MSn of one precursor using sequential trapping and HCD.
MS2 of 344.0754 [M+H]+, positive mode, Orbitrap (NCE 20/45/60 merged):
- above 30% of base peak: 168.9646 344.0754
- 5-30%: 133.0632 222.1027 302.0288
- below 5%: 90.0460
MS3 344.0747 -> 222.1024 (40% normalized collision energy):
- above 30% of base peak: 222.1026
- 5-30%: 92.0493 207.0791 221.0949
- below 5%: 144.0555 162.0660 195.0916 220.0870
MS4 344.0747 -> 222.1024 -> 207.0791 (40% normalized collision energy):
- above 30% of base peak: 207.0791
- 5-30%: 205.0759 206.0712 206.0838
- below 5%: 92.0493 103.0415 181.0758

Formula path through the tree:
C17H19BrN3+ -(C3H7Br)-> C14H12N3+ -(CH3)-> C13H9N3+
{"formula": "C17H18BrN3", "smiles": "c1cccc2nc(NCc3ccc(Br)cc3)n(C(C)C)c12", "name": "N-[(4-BROMOPHENYL)METHYL]-1-(PROPAN-2-YL)-1H-1,3-BENZODIAZOL-2-AMINE"}
